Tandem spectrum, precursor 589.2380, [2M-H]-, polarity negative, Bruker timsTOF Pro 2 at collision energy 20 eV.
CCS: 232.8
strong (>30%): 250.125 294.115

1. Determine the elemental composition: C15H18FNO4
2. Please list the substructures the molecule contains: carboxylic acid; amide; benzene ring; aryl fluoride
3. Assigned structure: O=C(O)Cc1ccc(NC(=O)COC2CCCC2)cc1F
4. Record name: 2-{4-[2-(cyclopentyloxy)acetamido]-2-fluorophenyl}acetic acid
